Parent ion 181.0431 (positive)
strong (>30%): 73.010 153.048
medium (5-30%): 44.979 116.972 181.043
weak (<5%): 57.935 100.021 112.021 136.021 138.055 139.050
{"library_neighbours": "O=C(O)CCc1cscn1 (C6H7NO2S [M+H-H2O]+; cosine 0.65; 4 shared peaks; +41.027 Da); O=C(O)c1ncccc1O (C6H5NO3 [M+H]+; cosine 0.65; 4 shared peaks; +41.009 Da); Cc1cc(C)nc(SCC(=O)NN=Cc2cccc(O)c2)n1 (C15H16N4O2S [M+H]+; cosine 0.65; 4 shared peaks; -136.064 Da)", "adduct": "[M+H-H2O]+", "candidate_formulas": "C8H10N2O2S (+0.5 ppm), C6H4F2N6 (-0.8 ppm), C8H7F5 (-2.0 ppm), C6H12FO4P (+3.4 ppm); 6 CHNOPSFCl formulas within 5 ppm", "formula": "C8H10N2O2S", "precursor_ion": "C8H9N2OS+", "fragments": "153.048 C7H9N2S+", "smiles": "Cc1nsc(NC2CC2)c1C(=O)O", "instrument": "Orbitrap ID-X", "collision_energy": "NCE 30%"}
